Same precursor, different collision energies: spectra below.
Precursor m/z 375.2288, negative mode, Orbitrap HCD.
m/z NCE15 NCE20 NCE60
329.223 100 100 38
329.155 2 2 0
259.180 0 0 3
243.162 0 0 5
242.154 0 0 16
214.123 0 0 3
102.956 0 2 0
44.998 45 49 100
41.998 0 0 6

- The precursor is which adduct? [M+HCOO]-
- Major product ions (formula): 329.223 C20H29N2O2-, 242.154 C16H20NO-
- Chemical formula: C20H30N2O2
- Propose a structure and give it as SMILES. CC(C)NC(=O)C1(c2ccc(NC(=O)C(C)C)cc2)CCCCC1
